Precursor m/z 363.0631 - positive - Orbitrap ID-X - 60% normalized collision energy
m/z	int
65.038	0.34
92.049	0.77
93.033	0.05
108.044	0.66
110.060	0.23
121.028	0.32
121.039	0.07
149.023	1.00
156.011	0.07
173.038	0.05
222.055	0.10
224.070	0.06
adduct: [M+H]+
formula: C16H14N2O6S
class: Anilides
groups: carboxylic acid; amide; sulfonamide; benzene ring
smiles: CC(=O)NS(=O)(=O)c1ccc(NC(=O)c2ccccc2C(=O)O)cc1
name: Phthalylsulfacetamide
